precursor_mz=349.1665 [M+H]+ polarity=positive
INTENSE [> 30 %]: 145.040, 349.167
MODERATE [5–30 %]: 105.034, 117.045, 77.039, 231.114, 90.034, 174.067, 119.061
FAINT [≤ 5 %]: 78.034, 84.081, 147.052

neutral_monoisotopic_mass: 348.1586. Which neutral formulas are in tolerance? C20H20N4O2 (+1.7 ppm), C15H26FN2O4P (-6.3 ppm), C18H19F3N4 (+8.7 ppm); 64 CHNOPSFCl formulas within 10 ppm. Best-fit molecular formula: C20H20N4O2. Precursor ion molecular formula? C20H21N4O2+. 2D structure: O=C(NC1CCN(C(=O)c2cnc3ccccn23)CC1)c1ccccc1. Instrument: Bruker timsTOF Pro 2. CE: 20/40/60 eV combined. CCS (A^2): 186.4.
